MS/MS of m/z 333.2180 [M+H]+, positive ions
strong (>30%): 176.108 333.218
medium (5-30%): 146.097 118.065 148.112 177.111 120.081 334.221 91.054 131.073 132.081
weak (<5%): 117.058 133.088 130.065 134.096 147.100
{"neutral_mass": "332.2100", "formula": "C19H28N2O3", "fragments": "176.108 C11H14NO+; 148.112 C10H14N+; 146.097 C10H12N+; 132.081 C9H10N+; 131.073 C9H9N+; 120.081 C8H10N+; 118.065 C8H8N+; 91.054 C7H7+", "diagnostic_ions": "91.054 = benzyl/tropylium", "smiles": "CC1OCCCC1C(=O)N(C)Cc1ccccc1N1CCOCC1", "instrument": "Bruker timsTOF Pro 2", "collision_energy": "stepped 20/40/60 eV", "ccs": "173.4"}
